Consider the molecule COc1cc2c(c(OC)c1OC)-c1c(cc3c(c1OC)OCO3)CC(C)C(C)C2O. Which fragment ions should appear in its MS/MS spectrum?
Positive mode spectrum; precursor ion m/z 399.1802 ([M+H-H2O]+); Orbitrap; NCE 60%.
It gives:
255.0649 34 C15H11O4+
284.0682 41 C16H12O5+
285.0759 43 C16H13O5+
295.1332 32 C19H19O3+
299.0914 100 C17H15O5+
300.0629 41 C16H12O6+
315.0861 50 C17H15O6+
323.1276 41 C20H19O4+
